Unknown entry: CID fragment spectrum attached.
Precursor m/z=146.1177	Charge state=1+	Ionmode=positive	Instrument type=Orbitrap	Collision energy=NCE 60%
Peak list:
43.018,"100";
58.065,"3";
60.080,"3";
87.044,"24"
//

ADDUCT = [M]+
FORMULA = C7H16NO2+
SMILES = CC(=O)OCC[N+](C)(C)C
NAME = acetylcholine
